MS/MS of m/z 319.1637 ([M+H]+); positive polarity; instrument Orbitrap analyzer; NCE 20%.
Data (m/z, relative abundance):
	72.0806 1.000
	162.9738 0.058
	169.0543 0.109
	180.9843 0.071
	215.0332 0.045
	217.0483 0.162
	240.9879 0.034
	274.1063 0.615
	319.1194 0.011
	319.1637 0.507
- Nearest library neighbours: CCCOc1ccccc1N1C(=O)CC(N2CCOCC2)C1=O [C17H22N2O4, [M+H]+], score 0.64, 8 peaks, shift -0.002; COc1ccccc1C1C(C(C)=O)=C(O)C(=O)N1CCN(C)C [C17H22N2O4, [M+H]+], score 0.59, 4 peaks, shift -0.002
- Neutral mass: 318.1566
- Candidate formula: C18H23FN2S
- Major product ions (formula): 274.1063 C16H17FNS+; 217.0483 C13H10FS+; 215.0332 C13H8FS+; 72.0806 C4H10N+
- Degree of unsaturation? 8
- Proposed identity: N~1~-{2-[(2-fluorophenyl)sulfanyl]benzyl}-N~1~,N~2~,N~2~-trimethyl-1,2-ethanediamine
- SMILES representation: CN(C)CCN(C)Cc1ccccc1Sc1ccccc1F
